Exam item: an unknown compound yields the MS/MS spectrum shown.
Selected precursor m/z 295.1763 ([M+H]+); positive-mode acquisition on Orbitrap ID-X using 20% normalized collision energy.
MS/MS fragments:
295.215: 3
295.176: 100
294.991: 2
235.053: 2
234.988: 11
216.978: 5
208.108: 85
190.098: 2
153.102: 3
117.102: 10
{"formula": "C14H22N4O3", "smiles": "c1(C2CCCOC2)cc(NC(=O)N2CCCCO2)n(C)n1"}
